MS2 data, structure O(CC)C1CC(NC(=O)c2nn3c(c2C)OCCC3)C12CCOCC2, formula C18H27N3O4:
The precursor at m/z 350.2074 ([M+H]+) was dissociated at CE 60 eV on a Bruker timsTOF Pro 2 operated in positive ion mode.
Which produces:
major [over 30%]:
165.066 [C8H9N2O2+]
moderate [5 to 30%]:
109.040 [C5H5N2O+]; 80.014 [C4H2NO+]; 137.035 [C6H5N2O2+]
minor [up to 5%]:
77.039 [C6H5+]; 91.055 [C7H7+]; 82.029; 93.070 [C7H9+]; 109.077 [C6H9N2+]
